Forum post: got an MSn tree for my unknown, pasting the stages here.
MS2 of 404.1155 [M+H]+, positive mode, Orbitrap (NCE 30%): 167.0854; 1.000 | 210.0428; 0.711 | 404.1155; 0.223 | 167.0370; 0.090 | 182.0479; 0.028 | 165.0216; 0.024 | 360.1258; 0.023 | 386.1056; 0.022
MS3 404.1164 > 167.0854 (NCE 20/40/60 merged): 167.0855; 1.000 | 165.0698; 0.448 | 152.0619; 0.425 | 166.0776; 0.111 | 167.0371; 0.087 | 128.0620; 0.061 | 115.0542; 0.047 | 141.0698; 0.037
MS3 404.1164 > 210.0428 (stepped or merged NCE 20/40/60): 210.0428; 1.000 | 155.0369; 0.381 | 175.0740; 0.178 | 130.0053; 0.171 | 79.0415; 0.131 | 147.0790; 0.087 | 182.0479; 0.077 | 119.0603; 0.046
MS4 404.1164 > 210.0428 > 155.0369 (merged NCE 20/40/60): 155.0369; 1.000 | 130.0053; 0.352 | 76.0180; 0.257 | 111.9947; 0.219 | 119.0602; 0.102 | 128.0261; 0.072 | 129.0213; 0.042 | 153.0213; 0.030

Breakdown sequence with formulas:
C23H19ClN3O2+ -(C10H8ClN3O2)-> C13H11+
C23H19ClN3O2+ -(C14H10O)-> C9H9ClN3O+ -(C2HNO)-> C7H8ClN2+
Chemical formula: C23H18ClN3O2
Structure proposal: Cc1nc2ccc(Cl)cn2c(=O)c1NC(=O)C(c1ccccc1)c1ccccc1
